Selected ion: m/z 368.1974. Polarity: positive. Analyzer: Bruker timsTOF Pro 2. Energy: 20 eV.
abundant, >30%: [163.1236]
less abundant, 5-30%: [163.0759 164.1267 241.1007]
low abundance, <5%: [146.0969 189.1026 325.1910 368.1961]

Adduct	[M+H]+
Formula	C21H25N3O3
Smiles	CN1CCN(C(=O)NCc2cccc3c2OCCCO3)Cc2ccccc21
